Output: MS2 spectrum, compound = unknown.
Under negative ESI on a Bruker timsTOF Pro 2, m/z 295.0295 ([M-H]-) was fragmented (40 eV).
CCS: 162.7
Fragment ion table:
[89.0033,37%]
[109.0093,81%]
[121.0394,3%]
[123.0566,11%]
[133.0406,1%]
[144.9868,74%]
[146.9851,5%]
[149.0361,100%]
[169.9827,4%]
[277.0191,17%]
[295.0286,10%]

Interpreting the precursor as [M-H]- gives M = 295.0295 + 1.0073, i.e. 296.0368 Da.
The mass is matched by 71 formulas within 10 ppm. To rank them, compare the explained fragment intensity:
C13H10ClFN2O3 +1.3 ppm, 100%
C12H10FN2O4P +1.9 ppm, 100%
C9H11F2N2O5P -2.0 ppm, 100%
C10H11ClF2N2O4 -2.6 ppm, 100%
C11H9FN4O3S -3.9 ppm, 100%
Candidates C13H10ClFN2O3 and C12H10FN2O4P explain the spectrum equally; C13H10ClFN2O3 is correct (+1.3 ppm, RDBE 9).
Working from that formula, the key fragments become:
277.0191 C13H7ClFN2O2-, loss of water (H2O)
149.0361 C7H5N2O2-, loss of C6H4ClFO
144.9868 C6H3ClFO-, loss of C7H6N2O2
109.0093 C6H2FO-, loss of C7H7ClN2O2
89.0033 C6HO-, loss of C7H8ClFN2O2
Identified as Cc1cc(NC(=O)c2cc(F)cc(Cl)c2O)c[nH]c1=O (molecular formula C13H10ClFN2O3).
